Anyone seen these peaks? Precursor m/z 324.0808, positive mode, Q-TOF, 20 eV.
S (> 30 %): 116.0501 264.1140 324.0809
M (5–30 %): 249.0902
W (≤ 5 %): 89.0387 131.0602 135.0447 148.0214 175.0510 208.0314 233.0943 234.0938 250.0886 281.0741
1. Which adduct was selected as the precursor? [M+H]+
2. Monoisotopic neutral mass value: 323.0728
3. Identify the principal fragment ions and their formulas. 116.0501 C8H6N+
4. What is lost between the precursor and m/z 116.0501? C9H8N2O2S
5. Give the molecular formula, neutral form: C17H13N3O2S
6. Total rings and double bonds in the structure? 13
7. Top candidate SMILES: COc1ccccc1-c1nnc(SCc2ccccc2C#N)o1
